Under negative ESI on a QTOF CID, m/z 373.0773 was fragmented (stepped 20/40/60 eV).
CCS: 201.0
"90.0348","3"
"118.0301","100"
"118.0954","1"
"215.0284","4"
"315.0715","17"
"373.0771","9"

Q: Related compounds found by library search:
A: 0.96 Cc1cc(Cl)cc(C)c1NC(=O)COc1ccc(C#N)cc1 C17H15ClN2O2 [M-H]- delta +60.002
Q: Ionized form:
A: [M-H]-
Q: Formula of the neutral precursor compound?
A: C20H14N4O2S
Q: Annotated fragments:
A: 118.0301 C7H4NO-; 90.0348 C6H4N-
Q: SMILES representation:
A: N#Cc1ccc(OCC(=O)Nc2ccc(-c3cn4ccsc4n3)cc2)cc1
